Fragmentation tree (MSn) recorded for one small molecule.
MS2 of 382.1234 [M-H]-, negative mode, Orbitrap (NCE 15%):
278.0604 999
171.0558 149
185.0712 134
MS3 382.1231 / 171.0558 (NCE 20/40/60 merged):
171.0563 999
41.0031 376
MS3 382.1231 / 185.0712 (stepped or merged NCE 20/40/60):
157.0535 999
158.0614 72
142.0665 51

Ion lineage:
C20H20N3O3S-, minus C10H13NO2S gives C10H7N2O-
C20H20N3O3S-, minus C9H11NO2S gives C11H9N2O-
FORMULA: C20H21N3O3S
SMILES: O=c1ccc(-c2ccccc2)nn1CCNS(=O)(=O)CCc1ccccc1
